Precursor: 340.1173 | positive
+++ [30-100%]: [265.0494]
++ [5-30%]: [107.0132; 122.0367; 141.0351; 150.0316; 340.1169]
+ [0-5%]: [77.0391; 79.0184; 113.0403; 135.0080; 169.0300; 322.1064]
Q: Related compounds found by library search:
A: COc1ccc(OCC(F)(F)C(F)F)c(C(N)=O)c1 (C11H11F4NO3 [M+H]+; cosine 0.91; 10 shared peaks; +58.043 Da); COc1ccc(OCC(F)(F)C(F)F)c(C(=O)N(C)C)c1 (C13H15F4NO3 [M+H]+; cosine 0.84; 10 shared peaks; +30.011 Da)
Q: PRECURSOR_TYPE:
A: [M+H]+
Q: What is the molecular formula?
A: C14H17F4NO4
Q: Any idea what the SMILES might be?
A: COc1ccc(OCC(F)(F)C(F)F)c(C(=O)NCC(C)O)c1
Q: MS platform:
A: Bruker timsTOF Pro 2
Q: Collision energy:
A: 20/40/60 eV combined
Q: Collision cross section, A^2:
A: 168.8
